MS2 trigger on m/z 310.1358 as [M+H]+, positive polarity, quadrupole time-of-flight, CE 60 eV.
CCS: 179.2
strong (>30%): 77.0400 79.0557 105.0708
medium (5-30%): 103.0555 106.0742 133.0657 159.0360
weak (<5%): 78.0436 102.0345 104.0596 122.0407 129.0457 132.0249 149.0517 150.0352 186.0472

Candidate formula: C18H16FN3O. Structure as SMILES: Cc1cccc(C(=O)Nc2c[nH]nc2-c2ccccc2F)c1C.
